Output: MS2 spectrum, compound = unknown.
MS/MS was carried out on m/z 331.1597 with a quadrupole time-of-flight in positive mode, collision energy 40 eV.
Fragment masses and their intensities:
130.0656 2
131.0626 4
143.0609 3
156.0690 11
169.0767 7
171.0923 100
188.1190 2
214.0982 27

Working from [M+H]+: M = 331.1597 - 1.0073 = 330.1524 Da.
Mass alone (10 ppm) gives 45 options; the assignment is C17H22N4OS, error +3.0 ppm, RDBE 9.
Fragment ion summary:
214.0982 C12H12N3O+, loss of C5H11NS
171.0923 C11H11N2+, loss of C6H12N2OS
169.0767 C11H9N2+, loss of C6H14N2OS
156.0690 C10H8N2+, loss of C7H15N2OS
131.0626 C5H11N2S+, loss of C12H12N2O
Substructures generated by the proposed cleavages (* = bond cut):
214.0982 *C(=O)NCc1nc2ccccc2n1C1CC1
171.0923 *Cc1nc2ccccc2n1C1CC1
169.0767 *Cc1nc2ccccc2n1C1CC1
156.0690 *c1nc2ccccc2n1C1CC1
It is 1-[(1-cyclopropyl-1H-1,3-benzodiazol-2-yl)methyl]-3-{[1-(methylsulfanyl)cyclopropyl]methyl}urea, C17H22N4OS; SMILES string CSC1(CNC(=O)NCc2nc3ccccc3n2C2CC2)CC1.
